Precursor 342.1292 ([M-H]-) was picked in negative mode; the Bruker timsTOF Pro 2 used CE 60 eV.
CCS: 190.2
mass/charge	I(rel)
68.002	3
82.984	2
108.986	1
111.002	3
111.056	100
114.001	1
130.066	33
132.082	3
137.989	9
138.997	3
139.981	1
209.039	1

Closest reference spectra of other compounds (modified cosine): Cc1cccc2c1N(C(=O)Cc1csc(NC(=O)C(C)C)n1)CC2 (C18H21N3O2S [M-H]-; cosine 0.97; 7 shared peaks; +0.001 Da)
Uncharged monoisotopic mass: 343.1354
Which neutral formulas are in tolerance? C12H27Cl2N5S (+0.2 ppm), C18H21N3O2S (+3.0 ppm), C12H26ClN3O4S (+9.4 ppm), C15H23Cl2N5 (+10.0 ppm); 60 CHNOPSFCl formulas within 10 ppm
What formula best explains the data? C18H21N3O2S
Report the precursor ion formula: C18H20N3O2S-
What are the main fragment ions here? 137.989 C5H2N2OS-; 132.082 C9H10N-; 130.066 C9H8N-
For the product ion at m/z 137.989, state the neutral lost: C13H18NO
Which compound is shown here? 2-methyl-N-{4-[2-(4-methyl-2,3-dihydro-1H-indol-1-yl)-2-oxoethyl]-1,3-thiazol-2-yl}propanamide
Can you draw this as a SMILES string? Cc1cccc2c1CCN2C(=O)Cc1csc(NC(=O)C(C)C)n1
